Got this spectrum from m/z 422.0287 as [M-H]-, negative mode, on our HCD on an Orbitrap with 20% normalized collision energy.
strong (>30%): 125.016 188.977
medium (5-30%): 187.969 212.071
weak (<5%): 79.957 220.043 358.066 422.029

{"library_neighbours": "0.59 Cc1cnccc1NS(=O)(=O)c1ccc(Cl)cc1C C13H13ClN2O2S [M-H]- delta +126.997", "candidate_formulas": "C10H16Cl2FN5O8 (0.0 ppm), C19H18ClNO4S2 (-1.4 ppm), C17H12ClF2N5O2S (-2.0 ppm); 141 CHNOPSFCl formulas within 5 ppm", "formula": "C19H18ClNO4S2", "groups": "amide; sulfone; benzene ring; furan; thiophene; aryl chloride", "smiles": "O=C(NCCc1cccs1)c1ccc(CS(=O)(=O)Cc2ccccc2Cl)o1"}
